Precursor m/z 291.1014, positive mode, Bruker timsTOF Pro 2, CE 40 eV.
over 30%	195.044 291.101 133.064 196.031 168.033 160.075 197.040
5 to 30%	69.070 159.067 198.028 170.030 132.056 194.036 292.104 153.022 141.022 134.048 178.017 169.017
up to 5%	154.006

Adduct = [M+H]+
Formula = C14H15ClN4O
Smiles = O=C(Nc1ccc(-n2cncn2)c(Cl)c1)C1CCCC1
